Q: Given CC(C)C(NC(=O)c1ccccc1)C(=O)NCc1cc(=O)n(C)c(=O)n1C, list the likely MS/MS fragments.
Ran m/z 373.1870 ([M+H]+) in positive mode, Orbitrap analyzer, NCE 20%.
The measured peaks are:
105.0337; 13 (C7H5O+)
170.0926; 10 (C7H12N3O2+)
176.1071; 100 (C11H14NO+)
204.1020; 45 (C12H14NO2+)
